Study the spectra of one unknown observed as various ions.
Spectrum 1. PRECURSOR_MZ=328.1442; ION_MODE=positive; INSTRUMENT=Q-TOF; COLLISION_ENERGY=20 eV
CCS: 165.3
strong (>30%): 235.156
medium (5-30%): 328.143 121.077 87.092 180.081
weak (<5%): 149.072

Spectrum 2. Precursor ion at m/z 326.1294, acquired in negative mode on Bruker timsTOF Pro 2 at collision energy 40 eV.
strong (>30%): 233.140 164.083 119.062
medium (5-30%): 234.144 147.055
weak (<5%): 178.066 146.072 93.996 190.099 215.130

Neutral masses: 327.1369 from 328.1442 as [M+H]+; 327.1367 from 326.1294 as [M-H]-.
- Which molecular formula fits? C13H21N5O3S
- What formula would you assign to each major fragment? from the [M+H]+ precursor, 235.156 C12H19N4O+; 149.072 C8H9N2O+; 121.077 C7H9N2+; 87.092 C4H11N2+
- Canonical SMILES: N1(S(=O)(=O)NC)CCN(C(=O)C2CCc3cn[nH]c3C2)CC1
